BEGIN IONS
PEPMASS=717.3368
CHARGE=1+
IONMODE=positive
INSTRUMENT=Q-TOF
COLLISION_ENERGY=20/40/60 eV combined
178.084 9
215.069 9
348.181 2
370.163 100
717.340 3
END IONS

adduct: [2M+Na]+
neutral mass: 347.1733
formula: C19H25NO5
fragments: 370.163 C19H25NNaO5+, 178.084 C8H13NNaO2+
smiles: O=C(O)CCN(C(=O)COc1ccc2c(c1)CCC2)C1CCOCC1
